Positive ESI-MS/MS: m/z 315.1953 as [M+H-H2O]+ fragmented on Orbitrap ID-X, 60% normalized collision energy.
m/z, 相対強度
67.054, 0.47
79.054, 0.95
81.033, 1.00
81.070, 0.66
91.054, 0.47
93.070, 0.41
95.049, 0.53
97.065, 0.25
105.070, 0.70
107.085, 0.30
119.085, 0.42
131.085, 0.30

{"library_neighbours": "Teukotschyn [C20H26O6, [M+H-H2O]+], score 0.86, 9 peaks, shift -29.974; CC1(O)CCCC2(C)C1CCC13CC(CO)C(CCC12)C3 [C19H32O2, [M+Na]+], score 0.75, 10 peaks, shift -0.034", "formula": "C20H28O4", "fragments": "119.085 C9H11+, 105.070 C8H9+, 95.049 C6H7O+, 91.054 C7H7+, 81.070 C6H9+, 81.033 C5H5O+, 79.054 C6H7+, 67.054 C5H7+", "class": "Lipids and lipid-like molecules > Prenol lipids > Diterpenoids", "smiles": "CC1CC(O)C2(C)C(C(=O)O)=CCCC2C1(C)CCc1ccoc1", "name": "5-[2-(FURAN-3-YL)ETHYL]-8-HYDROXY-5,6,8A-TRIMETHYL-3,4,4A,6,7,8-HEXAHYDRONAPHTHALENE-1-CARBOXYLIC ACID", "reported_from": "Duranta erecta, Dodonaea viscosa"}
